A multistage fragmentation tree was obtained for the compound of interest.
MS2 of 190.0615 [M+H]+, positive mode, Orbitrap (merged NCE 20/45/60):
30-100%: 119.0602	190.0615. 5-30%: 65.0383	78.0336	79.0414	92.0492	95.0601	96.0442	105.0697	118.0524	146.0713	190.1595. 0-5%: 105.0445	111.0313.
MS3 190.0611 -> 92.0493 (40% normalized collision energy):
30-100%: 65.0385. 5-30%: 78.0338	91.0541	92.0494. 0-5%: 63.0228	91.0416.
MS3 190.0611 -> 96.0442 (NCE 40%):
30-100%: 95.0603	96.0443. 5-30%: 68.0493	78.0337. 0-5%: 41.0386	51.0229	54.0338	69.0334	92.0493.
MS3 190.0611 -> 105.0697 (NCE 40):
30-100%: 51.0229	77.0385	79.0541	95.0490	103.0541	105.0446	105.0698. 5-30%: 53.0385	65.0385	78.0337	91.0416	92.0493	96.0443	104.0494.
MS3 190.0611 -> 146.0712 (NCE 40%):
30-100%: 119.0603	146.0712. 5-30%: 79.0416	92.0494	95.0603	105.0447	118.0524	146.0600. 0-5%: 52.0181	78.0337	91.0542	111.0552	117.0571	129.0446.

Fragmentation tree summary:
C9H8N3O2+ -(CO2)-> C8H8N3+
FORMULA: C9H7N3O2
SMILES: O=C(O)c1ccn(-c2ccncc2)n1
